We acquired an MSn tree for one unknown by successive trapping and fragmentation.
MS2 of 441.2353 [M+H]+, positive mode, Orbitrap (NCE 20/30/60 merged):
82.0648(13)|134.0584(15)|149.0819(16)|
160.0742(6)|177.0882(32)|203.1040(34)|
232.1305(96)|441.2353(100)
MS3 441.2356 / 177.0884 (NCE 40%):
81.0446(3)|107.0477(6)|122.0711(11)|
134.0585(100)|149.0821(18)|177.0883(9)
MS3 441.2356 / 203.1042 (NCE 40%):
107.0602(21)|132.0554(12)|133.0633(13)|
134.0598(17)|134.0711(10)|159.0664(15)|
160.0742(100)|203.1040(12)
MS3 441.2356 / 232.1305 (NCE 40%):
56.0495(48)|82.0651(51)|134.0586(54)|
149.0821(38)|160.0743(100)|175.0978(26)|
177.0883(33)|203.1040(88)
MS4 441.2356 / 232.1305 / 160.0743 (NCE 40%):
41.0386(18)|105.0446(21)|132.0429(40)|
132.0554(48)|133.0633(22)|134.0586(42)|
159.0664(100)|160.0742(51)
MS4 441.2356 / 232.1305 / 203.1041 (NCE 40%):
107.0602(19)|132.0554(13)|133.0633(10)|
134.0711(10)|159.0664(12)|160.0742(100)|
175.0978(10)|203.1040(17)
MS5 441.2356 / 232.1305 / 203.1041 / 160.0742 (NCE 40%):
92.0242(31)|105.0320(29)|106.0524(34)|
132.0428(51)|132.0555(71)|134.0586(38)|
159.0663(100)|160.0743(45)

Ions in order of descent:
C21H29N8O3+, minus C14H20N2O3 gives C7H9N6+
C21H29N8O3+, minus C12H18N2O3 gives C9H11N6+
C21H29N8O3+, minus C11H15NO3 gives C10H14N7+, minus CH3N gives C9H11N6+, minus CH3N2 gives C8H8N4+
formula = C21H28N8O3
smiles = COc1ccc(CCNC(=O)CN2CCN(c3ncnc4c3nnn4C)CC2)cc1OC
